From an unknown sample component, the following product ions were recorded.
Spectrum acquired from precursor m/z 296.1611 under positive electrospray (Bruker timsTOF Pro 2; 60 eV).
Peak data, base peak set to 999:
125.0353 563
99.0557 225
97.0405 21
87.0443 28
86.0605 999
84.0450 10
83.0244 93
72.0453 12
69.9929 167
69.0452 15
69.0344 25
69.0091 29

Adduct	[M+H]+
Neutral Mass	295.1532
Precursor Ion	C14H22N3O4+
Fragments	125.0353 C5H5N2O2+, 99.0557 C4H7N2O+, 86.0605 C4H8NO+, 83.0244 C3H3N2O+
Formula	C14H21N3O4
Rdbe	6
Groups	ester, urea
Smiles	C(CNC(=O)Nc1cc(C)on1)CC(=O)OC1CCCC1
